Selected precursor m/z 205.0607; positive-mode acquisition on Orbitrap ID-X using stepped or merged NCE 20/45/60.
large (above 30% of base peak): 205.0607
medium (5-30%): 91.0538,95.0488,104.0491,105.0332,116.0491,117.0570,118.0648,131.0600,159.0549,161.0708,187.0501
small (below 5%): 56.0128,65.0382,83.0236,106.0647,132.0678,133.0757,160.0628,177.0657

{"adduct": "[M+H]+", "neutral_mass": "204.0535", "fragments": "187.0501 C10H7N2O2+, 177.0657 C9H9N2O2+, 161.0708 C9H9N2O+, 159.0549 C9H7N2O+, 133.0757 C8H9N2+, 131.0600 C8H7N2+, 105.0332 C7H5O+, 95.0488 C6H7O+", "diagnostic_ions": "105.0332 = benzoyl", "formula": "C10H8N2O3", "rdbe": "8", "smiles": "O=C(O)c1ccc(-n2cc[nH]c2=O)cc1"}
